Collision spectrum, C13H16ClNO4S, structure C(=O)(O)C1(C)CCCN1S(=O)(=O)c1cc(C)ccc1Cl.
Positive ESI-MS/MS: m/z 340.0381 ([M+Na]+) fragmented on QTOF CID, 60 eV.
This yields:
INTENSE (>30%): [84.081 [C5H10N+], 166.040]
MODERATE (5-30%): [220.060, 300.989]
CCS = 172.7
